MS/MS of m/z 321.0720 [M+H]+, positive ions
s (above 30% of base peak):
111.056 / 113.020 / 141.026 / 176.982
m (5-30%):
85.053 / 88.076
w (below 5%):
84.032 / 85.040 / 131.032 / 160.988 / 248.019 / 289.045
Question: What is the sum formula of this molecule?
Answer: C12H14F2N2O4S
Question: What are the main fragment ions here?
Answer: 176.982 C6H3F2O2S+; 113.020 C6H3F2+; 111.056 C5H7N2O+; 88.076 C4H10NO+; 85.053 C4H7NO+
Question: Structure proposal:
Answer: COCCN1CN(S(=O)(=O)c2ccc(F)c(F)c2)CC1=O
Question: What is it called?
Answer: 1-(3,4-difluorobenzenesulfonyl)-3-(2-methoxyethyl)imidazolidin-4-one
Question: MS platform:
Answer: Bruker timsTOF Pro 2
Question: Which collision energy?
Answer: 40 eV
Question: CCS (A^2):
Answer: 166.9
